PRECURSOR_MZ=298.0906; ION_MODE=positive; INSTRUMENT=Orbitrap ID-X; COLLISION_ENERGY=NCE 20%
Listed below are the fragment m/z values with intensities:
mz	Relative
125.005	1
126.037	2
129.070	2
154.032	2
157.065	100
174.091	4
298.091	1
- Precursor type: [M+H-H2O]+
- Monoisotopic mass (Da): 315.0929
- Composition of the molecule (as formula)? C17H17NO3S
- Main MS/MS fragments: 174.091 C11H12NO+, 157.065 C11H9O+
- Groups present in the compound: amide; alcohol; benzene ring; furan; thiophene
- Best-matching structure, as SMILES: O=C(Cc1cccs1)NCCC(O)c1cc2ccccc2o1
